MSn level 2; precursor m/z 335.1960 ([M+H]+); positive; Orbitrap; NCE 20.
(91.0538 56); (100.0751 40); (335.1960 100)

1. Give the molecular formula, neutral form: C18H26N2O4
2. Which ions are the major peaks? 100.0751 C5H10NO+; 91.0538 C7H7+
3. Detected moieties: alcohol, tertiary amine, carbamate, benzene ring, piperidine, morpholine
4. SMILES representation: O=C(OCc1ccccc1)N1CCCC(O)(CN2CCOCC2)C1
